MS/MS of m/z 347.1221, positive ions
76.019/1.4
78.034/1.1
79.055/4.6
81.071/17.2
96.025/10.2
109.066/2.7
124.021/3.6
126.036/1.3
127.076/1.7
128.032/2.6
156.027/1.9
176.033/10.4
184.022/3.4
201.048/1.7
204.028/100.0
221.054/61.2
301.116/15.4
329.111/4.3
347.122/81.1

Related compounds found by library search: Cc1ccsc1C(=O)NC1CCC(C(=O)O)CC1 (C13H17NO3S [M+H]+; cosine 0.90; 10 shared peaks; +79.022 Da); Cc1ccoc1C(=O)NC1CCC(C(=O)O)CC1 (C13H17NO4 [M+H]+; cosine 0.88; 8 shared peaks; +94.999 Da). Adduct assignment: [M+H]+. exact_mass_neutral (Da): 346.1140. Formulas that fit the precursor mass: C11H23ClN2O8 (+1.5 ppm), C15H17F3N2O4 (+2.3 ppm), C20H17F3O2 (-9.4 ppm), C10H16ClFN10O (-9.5 ppm); 89 CHNOPSFCl formulas within 10 ppm. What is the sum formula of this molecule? C15H17F3N2O4. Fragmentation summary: 329.111 C15H16F3N2O3+; 301.116 C14H16F3N2O2+; 221.054 C8H8F3N2O2+; 204.028 C8H5F3NO2+; 81.071 C6H9+. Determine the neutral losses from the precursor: H2O (water) to 329.111; CH2O2 (formic acid (or H2O + CO)) to 301.116. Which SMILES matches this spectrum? O=C(NC1CCC(C(=O)O)CC1)c1cccnc1OCC(F)(F)F. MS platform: Bruker timsTOF Pro 2. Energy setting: stepped 20/40/60 eV. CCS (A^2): 177.9.
